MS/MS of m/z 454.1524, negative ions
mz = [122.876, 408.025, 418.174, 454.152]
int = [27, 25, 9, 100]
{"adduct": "[M+Cl]-", "candidate_formulas": "C20H29F3NO3P (-1.7 ppm), C22H24F3N3O2 (+2.2 ppm), C15H35FN3O3PS2 (-2.7 ppm); 64 CHNOPSFCl formulas within 5 ppm", "formula": "C22H24F3N3O2", "groups": "amide, urea, benzene ring, piperidine, trifluoromethyl", "smiles": "CNC(=O)N1CCCC(c2cccc(C(=O)NCc3ccc(C(F)(F)F)cc3)c2)C1", "name": "N-METHYL-3-[3-({[4-(TRIFLUOROMETHYL)PHENYL]METHYL}CARBAMOYL)PHENYL]PIPERIDINE-1-CARBOXAMIDE", "instrument": "Orbitrap ID-X", "collision_energy": "merged NCE 20/30/60"}
